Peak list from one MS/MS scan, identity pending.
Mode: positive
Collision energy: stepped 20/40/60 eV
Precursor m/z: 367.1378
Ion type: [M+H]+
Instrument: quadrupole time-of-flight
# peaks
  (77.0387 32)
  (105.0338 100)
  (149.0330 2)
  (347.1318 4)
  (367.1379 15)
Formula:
C17H17F3N4O2
What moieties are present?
amide; benzene ring; piperazine; pyrazole; trifluoromethyl
Translate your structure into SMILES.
O=C(Cn1ccc(C(F)(F)F)n1)N1CCN(C(=O)c2ccccc2)CC1
